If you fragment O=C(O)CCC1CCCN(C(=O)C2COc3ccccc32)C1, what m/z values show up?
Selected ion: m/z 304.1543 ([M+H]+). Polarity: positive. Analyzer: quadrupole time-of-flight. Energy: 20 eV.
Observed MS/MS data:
strong (>30%): 140.108 304.155
medium (5-30%): 119.050 158.118
weak (<5%): 96.082
